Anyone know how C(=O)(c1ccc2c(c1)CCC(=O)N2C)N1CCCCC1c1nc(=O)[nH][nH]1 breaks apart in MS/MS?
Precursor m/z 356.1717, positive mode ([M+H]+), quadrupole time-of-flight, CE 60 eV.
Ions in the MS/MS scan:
91.0551 ... 13.0, 103.0546 ... 2.4, 105.0708 ... 5.0, 106.0654 ... 2.5, 115.0548 ... 14.0, 117.0580 ... 40.2, 118.0656 ... 20.7, 130.0658 ... 4.8
131.0735 ... 7.8, 132.0458 ... 3.5, 132.0818 ... 49.3, 142.0660 ... 16.4, 145.0530 ... 2.8, 146.0615 ... 3.4, 160.0768 ... 42.5, 188.0716 ... 100.0
Ion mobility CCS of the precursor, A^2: 189.1
